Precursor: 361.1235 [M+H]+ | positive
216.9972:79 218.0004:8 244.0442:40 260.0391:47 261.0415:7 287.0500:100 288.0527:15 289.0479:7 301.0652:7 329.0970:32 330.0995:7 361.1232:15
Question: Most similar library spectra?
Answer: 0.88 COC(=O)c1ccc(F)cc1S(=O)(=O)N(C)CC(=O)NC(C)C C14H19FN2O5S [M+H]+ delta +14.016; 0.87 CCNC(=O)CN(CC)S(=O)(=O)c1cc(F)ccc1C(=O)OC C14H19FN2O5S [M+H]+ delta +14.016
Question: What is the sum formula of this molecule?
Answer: C15H21FN2O5S
Question: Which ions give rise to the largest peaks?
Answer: 287.0500 C11H12FN2O4S+; 260.0391 C10H11FNO4S+; 216.9972 C8H6FO4S+
Question: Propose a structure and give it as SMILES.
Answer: CCN(CC(=O)NC(C)C)S(=O)(=O)c1cccc(F)c1C(=O)OC
Question: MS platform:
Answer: Bruker timsTOF Pro 2
Question: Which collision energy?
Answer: 20 eV
Question: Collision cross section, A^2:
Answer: 174.3
